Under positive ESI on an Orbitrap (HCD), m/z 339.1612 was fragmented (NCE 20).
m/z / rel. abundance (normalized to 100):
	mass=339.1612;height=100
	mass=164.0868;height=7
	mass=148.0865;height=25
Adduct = [M+H]+
Candidate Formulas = C9H17F3N10O (+0.1 ppm), C19H19FN4O (-1.1 ppm), C14H22N6O2S (+4.2 ppm); 24 CHNOPSFCl formulas within 5 ppm
Formula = C19H19FN4O
Rdbe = 12
Groups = amide, benzene ring, pyridine, pyrazole, aryl fluoride
Smiles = Cc1cc(C(=O)N2CCc3cc(F)cc(C)c3C2)c2c(C)[nH]nc2n1
